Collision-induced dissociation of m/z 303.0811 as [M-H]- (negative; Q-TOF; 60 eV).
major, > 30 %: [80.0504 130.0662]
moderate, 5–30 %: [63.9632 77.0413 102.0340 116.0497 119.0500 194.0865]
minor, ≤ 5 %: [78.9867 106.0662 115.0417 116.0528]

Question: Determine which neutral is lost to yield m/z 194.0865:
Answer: C2H5O3S
Question: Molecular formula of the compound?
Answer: C15H16N2O3S
Question: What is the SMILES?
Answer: Cc1[nH]ccc1C(=O)N(C)C1CS(=O)(=O)c2ccccc21
Question: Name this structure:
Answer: N-(1,1-dioxo-2,3-dihydro-1lambda6-benzothiophen-3-yl)-N,2-dimethyl-1H-pyrrole-3-carboxamide
